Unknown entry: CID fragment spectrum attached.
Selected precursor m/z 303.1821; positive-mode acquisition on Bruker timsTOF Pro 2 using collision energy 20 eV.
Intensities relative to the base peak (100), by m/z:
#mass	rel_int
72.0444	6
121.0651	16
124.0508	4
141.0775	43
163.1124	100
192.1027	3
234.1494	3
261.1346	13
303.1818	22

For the [M+H]+ case the neutral comes to 303.1821 - 1.0073 = 302.1748 Da.
formula_candidates=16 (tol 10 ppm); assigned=C16H22N4O2; error=+1.8 ppm; rdbe=8
MS2 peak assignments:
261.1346 C13H17N4O2+, loss of propene (C3H6)
192.1027 C11H14NO2+, loss of C5H9N3
163.1124 C11H15O+, loss of C5H8N4O
141.0775 C5H9N4O+, loss of C11H14O
124.0508 C5H6N3O+, loss of C11H17NO
121.0651 C8H9O+, loss of C8H14N4O
72.0444 C3H6NO+, loss of C13H17N3O
Give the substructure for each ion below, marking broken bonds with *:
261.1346 *Oc1cccc(C(C)NC(=O)CCn2cncn2)c1
163.1124 *C(C)c1cccc(OC(C)C)c1
141.0775 *NC(=O)CCn1cncn1
124.0508 *C(=O)CCn1cncn1
Formula C16H22N4O2 - structure c1ncnn1CCC(=O)NC(C)c1cccc(OC(C)C)c1.
